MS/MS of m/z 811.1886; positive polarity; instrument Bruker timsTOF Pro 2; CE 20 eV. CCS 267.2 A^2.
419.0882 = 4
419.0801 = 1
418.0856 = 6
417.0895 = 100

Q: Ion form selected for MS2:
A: [2M+Na]+
Q: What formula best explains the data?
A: C21H18N2O4S
